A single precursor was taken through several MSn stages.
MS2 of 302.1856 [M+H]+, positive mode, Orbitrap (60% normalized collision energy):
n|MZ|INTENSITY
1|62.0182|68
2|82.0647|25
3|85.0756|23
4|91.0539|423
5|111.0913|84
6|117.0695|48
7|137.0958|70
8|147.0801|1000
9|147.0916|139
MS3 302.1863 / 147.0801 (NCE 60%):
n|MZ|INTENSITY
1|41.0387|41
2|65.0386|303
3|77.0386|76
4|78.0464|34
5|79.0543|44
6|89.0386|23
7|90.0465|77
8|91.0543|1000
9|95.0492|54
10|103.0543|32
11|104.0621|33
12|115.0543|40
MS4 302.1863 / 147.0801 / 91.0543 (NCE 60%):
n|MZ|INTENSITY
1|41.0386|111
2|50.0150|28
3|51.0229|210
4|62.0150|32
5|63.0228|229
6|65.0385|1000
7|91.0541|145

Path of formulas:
C17H24N3O2+, minus C7H13N3O gives C10H11O+, minus C3H4O gives C7H7+
formula: C17H23N3O2
smiles: N1(C2CN(C(=O)c3ccc(CCC)cc3)C2)CCNC(=O)C1
name: 4-[1-(4-Propylbenzoyl)azetidin-3-yl]piperazin-2-one
